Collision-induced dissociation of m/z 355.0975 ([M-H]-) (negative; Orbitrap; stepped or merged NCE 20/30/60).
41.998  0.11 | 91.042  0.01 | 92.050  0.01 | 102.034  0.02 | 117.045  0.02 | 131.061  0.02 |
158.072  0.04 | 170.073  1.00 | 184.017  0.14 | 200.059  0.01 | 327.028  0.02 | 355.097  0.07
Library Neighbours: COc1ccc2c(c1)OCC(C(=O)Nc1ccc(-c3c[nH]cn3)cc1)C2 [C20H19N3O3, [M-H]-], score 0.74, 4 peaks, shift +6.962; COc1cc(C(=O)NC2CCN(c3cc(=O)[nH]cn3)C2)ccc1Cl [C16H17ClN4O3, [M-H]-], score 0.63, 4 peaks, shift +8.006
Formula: C18H17ClN4O2
Smiles: c1nn(-c2ccccc2)nc1CCNC(=O)c1cc(Cl)cc(OC)c1
